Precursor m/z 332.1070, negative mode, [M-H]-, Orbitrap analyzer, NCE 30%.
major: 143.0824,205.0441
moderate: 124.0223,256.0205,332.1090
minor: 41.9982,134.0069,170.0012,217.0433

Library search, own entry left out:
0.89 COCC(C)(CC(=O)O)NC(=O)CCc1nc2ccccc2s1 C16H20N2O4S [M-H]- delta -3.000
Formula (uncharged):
C16H19N3O3S
Assign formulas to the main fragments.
205.0441 C10H9N2OS-; 143.0824 C6H11N2O2-; 134.0069 C7H4NS-; 41.9982 CNO-
Molecular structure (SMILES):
NC(=O)C1(O)CCN(C(=O)CCc2nc3ccccc3s2)CC1
Compound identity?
1-[3-(1,3-benzothiazol-2-yl)propanoyl]-4-hydroxypiperidine-4-carboxamide
